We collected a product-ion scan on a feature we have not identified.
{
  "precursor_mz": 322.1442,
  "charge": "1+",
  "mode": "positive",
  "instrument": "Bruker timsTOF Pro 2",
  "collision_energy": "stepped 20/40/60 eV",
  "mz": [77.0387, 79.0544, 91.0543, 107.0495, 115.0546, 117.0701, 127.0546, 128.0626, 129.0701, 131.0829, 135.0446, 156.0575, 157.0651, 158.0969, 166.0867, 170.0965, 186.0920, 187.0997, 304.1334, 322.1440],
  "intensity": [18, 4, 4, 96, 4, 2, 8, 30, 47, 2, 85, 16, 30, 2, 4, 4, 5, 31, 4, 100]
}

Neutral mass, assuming [M+H]+: 322.1442 - 1.0073 = 321.1369 Da.
The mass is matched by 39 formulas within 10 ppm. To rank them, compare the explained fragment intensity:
C20H19NO3 +1.3 ppm, 99%
C14H20N5O2P +4.6 ppm, 99%
C13H16FN7O2 +6.1 ppm, 99%
C17H20FNO4 -2.2 ppm, 98%
C15H20ClN5O +4.0 ppm, 98%
Coverage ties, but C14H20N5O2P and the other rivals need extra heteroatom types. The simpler C20H19NO3 is right (+1.3 ppm; RDBE 12).
Explained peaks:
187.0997 C12H13NO+, loss of C8H7O2
157.0651 C11H9O+, loss of C9H11NO2
135.0446 C8H7O2+, loss of C12H13NO
129.0701 C10H9+, loss of C10H11NO3
128.0626 C10H8+, loss of C10H12NO3
107.0495 C7H7O+, loss of C13H13NO2
77.0387 C6H5+, loss of C14H15NO3; phenyl
Bond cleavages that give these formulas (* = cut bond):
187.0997 *N(C)C(=O)C1C2Cc3ccccc3C21
157.0651 *C(=O)C1C2Cc3ccccc3C21
135.0446 *Cc1ccc(C(=O)O)cc1
129.0701 *C1C2Cc3ccccc3C12
So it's CN(Cc1ccc(C(=O)O)cc1)C(=O)C1C2Cc3ccccc3C21, which fits C20H19NO3.
